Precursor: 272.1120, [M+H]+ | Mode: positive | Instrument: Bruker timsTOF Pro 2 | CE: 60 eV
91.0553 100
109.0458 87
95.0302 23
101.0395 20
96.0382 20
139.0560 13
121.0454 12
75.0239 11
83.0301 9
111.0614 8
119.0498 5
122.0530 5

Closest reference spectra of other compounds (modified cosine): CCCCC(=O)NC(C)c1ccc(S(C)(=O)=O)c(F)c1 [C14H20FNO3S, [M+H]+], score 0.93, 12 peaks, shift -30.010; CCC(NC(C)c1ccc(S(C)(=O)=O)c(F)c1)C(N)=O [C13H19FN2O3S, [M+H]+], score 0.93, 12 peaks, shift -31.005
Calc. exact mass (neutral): 271.1042
What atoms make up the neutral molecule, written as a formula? C13H18FNO2S
Write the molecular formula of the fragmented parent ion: C13H19FNO2S+
List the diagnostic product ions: 109.0458 = fluorobenzyl
Predicted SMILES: C=C(C)CNC(C)c1ccc(S(C)(=O)=O)c(F)c1
